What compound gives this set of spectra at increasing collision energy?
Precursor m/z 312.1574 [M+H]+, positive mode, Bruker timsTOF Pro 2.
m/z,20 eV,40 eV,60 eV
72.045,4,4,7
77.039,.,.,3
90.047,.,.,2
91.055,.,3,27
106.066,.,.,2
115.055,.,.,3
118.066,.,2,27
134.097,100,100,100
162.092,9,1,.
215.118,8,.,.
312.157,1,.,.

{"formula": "C15H17N7O", "smiles": "CN(C)C(=O)C(c1ccccc1)n1cc(Cn2cncn2)nn1", "name": "N,N-dimethyl-2-phenyl-2-{4-[(1H-1,2,4-triazol-1-yl)methyl]-1H-1,2,3-triazol-1-yl}acetamide"}
